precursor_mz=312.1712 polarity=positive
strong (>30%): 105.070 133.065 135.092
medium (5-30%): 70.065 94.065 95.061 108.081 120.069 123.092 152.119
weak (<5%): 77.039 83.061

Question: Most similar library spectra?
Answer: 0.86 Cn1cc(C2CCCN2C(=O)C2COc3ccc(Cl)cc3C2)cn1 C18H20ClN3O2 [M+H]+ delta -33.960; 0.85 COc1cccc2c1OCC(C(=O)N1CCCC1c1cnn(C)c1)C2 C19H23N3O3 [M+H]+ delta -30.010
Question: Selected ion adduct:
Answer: [M+H]+
Question: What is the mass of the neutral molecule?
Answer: 311.1634
Question: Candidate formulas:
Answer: C18H21N3O2 (+1.8 ppm), C8H22FN9OS (-4.1 ppm), C11H18FN9O (+6.7 ppm); 26 CHNOPSFCl formulas within 10 ppm
Question: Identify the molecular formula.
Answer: C18H21N3O2
Question: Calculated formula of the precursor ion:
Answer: C18H22N3O2+
Question: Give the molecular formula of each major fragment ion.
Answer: 135.092 C8H11N2+, 133.065 C9H9O+, 105.070 C8H9+
Question: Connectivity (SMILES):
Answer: Cn1cc(C2CCCN2C(=O)C2COc3ccccc3C2)cn1
Question: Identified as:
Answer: 4-[1-(3,4-dihydro-2H-1-benzopyran-3-carbonyl)pyrrolidin-2-yl]-1-methyl-1H-pyrazole
Question: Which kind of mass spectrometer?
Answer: Bruker timsTOF Pro 2
Question: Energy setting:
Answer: 40 eV
Question: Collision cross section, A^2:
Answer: 172.7
